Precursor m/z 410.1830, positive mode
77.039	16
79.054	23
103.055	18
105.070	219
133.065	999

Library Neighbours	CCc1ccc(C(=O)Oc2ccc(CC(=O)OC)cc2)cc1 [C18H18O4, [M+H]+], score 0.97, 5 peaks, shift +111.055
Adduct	[M+H]+
Neutral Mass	409.1750
Candidate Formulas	C22H19N9 (-1.5 ppm), C21H23N5O4 (+1.8 ppm), C15H27F4NO7 (+8.2 ppm); 110 CHNOPSFCl formulas within 10 ppm
Formula	C21H23N5O4
Fragments	133.065 C9H9O+; 105.070 C8H9+
Smiles	Cc1cc(C)cc(C(=O)N2CCCC(c3nc(-c4cn(C)c(=O)[nH]c4=O)no3)C2)c1
Instrument	Bruker timsTOF Pro 2
Collision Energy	40 eV
Ccs	194.2
